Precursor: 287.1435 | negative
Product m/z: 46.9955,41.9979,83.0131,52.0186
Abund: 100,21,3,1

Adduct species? [M-H]-. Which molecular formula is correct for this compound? C13H24N2O3S. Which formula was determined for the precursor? C13H23N2O3S-. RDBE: 3. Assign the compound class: Carboxylic acids and derivatives. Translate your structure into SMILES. CSCCC(NC(=O)N1CC(C)CC(C)C1)C(=O)O. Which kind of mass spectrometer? Orbitrap ID-X. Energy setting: 60% (normalized).
